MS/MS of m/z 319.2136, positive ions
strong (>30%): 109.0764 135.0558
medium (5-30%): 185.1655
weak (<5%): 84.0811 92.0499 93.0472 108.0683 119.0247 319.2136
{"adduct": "[M+H]+", "neutral_mass": "318.2056", "formula": "C17H26N4O2", "precursor_ion": "C17H27N4O2+", "fragments": "185.1655 C10H21N2O+, 135.0558 C7H7N2O+, 109.0764 C6H9N2+", "name": "3-[1-(3-methylbutanoyl)piperidin-4-yl]-1-(2-methylpyridin-4-yl)urea", "smiles": "c1c(NC(=O)NC2CCN(C(=O)CC(C)C)CC2)ccnc1C", "instrument": "Bruker timsTOF Pro 2", "collision_energy": "stepped 20/40/60 eV", "ccs": "182.7"}
